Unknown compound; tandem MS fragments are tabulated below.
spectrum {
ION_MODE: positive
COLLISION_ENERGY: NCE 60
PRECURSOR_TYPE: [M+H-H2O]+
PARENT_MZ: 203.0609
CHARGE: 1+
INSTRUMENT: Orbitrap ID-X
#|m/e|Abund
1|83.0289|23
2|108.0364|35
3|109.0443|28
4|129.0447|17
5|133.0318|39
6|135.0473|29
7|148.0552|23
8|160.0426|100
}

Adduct [M+H-H2O]+ -> M = 203.0609 + 17.0033 = 220.0642 Da
For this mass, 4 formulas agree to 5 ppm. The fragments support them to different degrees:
C14H8N2O +2.4 ppm, 6%
C11H9FN2O2 -2.8 ppm, 100%
Unlike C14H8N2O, C11H9FN2O2 can explain m/z 160.0426, namely as C9H5FN2+.
best_formula=C11H9FN2O2 ppm_error=-2.8 rdbe=8
So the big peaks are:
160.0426 C9H5FN2+, loss of C2H3O
109.0443 C7H6F+, loss of C4H2N2O; fluorobenzyl
108.0364 C7H5F+, loss of C4H3N2O
Verdict: c1(C(=O)O)ccn(-c2ccc(F)cc2C)n1 (formula C11H9FN2O2).
